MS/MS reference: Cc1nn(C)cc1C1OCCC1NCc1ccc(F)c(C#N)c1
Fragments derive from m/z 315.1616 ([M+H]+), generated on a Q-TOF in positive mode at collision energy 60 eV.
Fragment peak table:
97.077 13 C5H9N2+
107.030 36 C7H4F+
108.025 5
109.077 4
125.072 6 C6H9N2O+
134.041 100 C8H5FN+
